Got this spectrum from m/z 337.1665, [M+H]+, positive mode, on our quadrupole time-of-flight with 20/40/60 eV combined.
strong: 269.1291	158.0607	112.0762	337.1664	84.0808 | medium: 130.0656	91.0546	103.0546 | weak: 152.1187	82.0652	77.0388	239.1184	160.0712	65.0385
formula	C19H20N4O2
groups	amide; benzene ring; pyrrolidine; pyrazole
smiles	c1cc(C)ccc1-c1cc(C(=O)N2CCCC2Cn2cccn2)on1
